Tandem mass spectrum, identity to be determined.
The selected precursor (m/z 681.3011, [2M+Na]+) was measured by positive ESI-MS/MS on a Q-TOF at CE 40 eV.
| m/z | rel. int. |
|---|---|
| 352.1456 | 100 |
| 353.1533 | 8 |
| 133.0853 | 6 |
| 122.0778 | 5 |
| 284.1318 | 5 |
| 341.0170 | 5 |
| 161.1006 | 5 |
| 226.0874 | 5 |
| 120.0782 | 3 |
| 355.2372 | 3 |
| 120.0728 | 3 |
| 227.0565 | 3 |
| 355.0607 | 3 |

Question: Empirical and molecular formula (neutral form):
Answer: C15H21F2N3O3
Question: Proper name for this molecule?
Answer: 1-{2-[1-(difluoromethyl)-3,5-dimethyl-1H-pyrazol-4-yl]acetamido}cyclohexane-1-carboxylic acid
Question: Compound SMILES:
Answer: Cc1nn(C(F)F)c(C)c1CC(=O)NC1(C(=O)O)CCCCC1
